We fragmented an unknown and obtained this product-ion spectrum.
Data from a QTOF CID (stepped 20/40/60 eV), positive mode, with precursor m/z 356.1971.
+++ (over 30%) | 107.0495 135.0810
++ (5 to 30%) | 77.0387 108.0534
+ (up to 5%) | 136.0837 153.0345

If [M+H]+ is correct, the neutral compound is 356.1971 - 1.0073 = 355.1898 Da.
The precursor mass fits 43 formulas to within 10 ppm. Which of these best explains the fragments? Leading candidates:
C20H25N3O3 +0.7 ppm, 100%
C17H26FN3O4 -2.6 ppm, 100%
C13H22FN9O2 +5.0 ppm, 100%
Result: C20H25N3O3 (+0.7 ppm, RDBE 10). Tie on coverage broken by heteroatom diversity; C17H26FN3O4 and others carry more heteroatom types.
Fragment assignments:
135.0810 C9H11O+, loss of C11H15N3O2
107.0495 C7H7O+, loss of C13H19N3O2; hydroxybenzyl
77.0387 C6H5+, loss of C14H21N3O3; phenyl
Which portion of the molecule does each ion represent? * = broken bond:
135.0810 *Cc1ccc(OCC)cc1
Answer: N-(4-acetamidophenyl)-2-{[(4-ethoxyphenyl)methyl](methyl)amino}acetamide; C20H25N3O3; CCOc1ccc(CN(C)CC(=O)Nc2ccc(NC(C)=O)cc2)cc1
